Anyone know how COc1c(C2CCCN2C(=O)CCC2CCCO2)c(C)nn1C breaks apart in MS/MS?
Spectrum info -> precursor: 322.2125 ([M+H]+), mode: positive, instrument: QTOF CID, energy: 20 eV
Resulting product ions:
> 30 %:
127.0757	322.2126
5–30 %:
70.0650	165.1035	179.1177
≤ 5 %:
81.0696	85.0280	164.1193
Ion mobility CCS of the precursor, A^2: 174.2
